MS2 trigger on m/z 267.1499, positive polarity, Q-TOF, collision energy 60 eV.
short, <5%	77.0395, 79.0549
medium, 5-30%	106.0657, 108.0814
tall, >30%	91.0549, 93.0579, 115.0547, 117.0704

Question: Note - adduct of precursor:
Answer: [M+H]+
Question: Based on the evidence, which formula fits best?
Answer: C17H18N2O
Question: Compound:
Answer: 3-(2,3-dihydro-1H-inden-1-yl)-1-(4-methylphenyl)urea
Question: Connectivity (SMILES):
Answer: Cc1ccc(NC(=O)NC2CCc3ccccc32)cc1
